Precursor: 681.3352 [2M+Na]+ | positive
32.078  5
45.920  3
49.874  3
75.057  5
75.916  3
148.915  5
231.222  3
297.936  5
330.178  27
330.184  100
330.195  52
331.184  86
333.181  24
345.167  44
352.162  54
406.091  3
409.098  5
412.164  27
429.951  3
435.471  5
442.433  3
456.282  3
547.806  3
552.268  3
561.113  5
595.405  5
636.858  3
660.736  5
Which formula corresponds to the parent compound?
C18H23N3O3
What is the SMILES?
CC1(C)CN(C(=O)Cc2ccn[nH]2)CC(COc2ccccc2)O1
Instrument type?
Bruker timsTOF Pro 2
Collision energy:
20 eV
Collision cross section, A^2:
247.7
